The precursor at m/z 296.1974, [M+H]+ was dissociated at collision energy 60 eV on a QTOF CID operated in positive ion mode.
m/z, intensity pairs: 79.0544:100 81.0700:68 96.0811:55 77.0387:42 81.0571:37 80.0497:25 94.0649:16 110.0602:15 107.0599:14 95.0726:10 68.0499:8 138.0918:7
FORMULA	C15H25N3O3
SMILES	Cc1noc(C)c1C(C)CNC(=O)NC1(CCO)CCC1
